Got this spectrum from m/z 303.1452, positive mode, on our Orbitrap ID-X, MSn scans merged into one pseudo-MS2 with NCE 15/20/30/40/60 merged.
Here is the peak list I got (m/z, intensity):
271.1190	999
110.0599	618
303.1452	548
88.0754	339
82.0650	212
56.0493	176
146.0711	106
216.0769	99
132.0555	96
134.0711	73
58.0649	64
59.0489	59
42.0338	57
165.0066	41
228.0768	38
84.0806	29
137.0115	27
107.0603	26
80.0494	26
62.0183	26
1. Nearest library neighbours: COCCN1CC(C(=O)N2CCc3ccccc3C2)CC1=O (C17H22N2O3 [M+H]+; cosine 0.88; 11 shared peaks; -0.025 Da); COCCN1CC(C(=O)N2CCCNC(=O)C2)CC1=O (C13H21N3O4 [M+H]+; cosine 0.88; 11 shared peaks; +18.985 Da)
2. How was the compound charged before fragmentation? [M+H]+
3. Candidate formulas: C15H18N4O3 (+0.1 ppm), C11H23FO8 (+0.8 ppm), C8H24ClN6O2P (-2.5 ppm), C14H22O7 (+4.5 ppm); 16 CHNOPSFCl formulas within 5 ppm
4. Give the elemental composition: C15H18N4O3
5. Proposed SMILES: N1(CCOC)CC(C(=O)Nc2ccc3[nH]ncc3c2)CC1=O
